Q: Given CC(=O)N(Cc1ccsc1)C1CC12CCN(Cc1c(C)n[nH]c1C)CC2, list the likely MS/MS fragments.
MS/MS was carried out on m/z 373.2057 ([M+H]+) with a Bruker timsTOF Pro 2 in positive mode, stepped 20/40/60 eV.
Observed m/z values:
high (>30%)	97.0111,109.0765,265.1374,373.2066
mid (5-30%)	110.0969,126.0377,267.1358
low (<5%)	68.0495,108.0810,168.0481,206.1002,236.1107
Collision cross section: 190.5
